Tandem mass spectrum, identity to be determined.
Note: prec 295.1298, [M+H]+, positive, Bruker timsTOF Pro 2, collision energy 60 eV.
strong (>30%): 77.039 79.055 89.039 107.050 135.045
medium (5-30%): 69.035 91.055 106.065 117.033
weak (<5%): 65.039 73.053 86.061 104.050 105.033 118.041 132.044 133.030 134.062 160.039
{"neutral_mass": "294.1216", "formula": "C14H18N2O5", "rdbe": "7", "name": "rac-3-[({[(3R,4S)-4-methoxyoxolan-3-yl]carbamoyl}amino)methyl]benzoic acid", "smiles": "COC1COCC1NC(=O)NCc1cccc(C(=O)O)c1"}
